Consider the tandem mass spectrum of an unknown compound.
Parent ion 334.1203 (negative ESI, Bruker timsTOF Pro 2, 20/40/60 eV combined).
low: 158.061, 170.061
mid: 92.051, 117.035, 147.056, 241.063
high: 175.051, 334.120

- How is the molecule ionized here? [M-H]-
- Write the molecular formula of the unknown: C19H17N3O3
- Identity: 2-[(4-methyl-2-phenyl-1,3-oxazol-5-yl)formamido]-N-phenylacetamide
- Can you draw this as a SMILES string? Cc1nc(-c2ccccc2)oc1C(=O)NCC(=O)Nc1ccccc1
